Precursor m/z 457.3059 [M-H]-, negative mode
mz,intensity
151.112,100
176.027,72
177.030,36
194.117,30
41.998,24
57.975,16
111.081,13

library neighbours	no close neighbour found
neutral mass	458.3145
candidate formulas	C17H40F2N8O4 (-1.9 ppm), C27H42N2O4 (-2.8 ppm), C23H38N8O2 (+3.1 ppm), C19H44ClFN6O3 (-3.4 ppm), C23H46N4OS2 (+4.1 ppm); 26 CHNOPSFCl formulas within 5 ppm
formula	C27H42N2O4
class	Prenol lipids / Monoterpenoids
smiles	CC12CCC(C(=O)NCCCCCNC(=O)C34CCC(C)(C(=O)C3)C4(C)C)(CC1=O)C2(C)C
instrument	Orbitrap ID-X
collision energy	NCE 60%
